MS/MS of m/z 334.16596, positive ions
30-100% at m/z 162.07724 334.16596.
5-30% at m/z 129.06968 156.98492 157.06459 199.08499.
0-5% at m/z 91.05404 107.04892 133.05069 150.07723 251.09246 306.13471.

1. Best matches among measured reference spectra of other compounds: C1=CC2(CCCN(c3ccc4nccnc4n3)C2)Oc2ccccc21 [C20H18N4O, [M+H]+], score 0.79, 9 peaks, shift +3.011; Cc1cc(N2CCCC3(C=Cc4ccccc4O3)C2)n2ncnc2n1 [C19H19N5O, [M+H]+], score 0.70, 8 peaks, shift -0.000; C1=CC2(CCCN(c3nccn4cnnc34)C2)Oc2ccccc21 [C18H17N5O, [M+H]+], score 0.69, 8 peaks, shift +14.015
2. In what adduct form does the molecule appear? [M+H]+
3. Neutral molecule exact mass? 333.1590
4. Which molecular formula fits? C19H19N5O
5. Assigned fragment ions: 199.08499 C10H9N5+; 162.07724 C7H8N5+; 157.06459 C11H9O+
6. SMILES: Cn1ncc2c(N3CCCC4(C=Cc5ccccc5O4)C3)ncnc21
7. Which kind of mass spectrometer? Orbitrap ID-X
8. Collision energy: NCE 20/45/60 merged
